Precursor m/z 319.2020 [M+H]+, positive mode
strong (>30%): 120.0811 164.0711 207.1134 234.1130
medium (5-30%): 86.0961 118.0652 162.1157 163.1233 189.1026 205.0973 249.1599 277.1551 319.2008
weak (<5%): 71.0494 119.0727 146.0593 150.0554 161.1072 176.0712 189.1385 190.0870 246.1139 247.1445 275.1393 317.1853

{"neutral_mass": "318.1943", "formula": "C18H26N2O3", "smiles": "CC(C)N1CCN(c2ccc(C(=O)OC3CCOC3)cc2)CC1", "instrument": "Bruker timsTOF Pro 2", "collision_energy": "40 eV", "ccs": "190.6"}
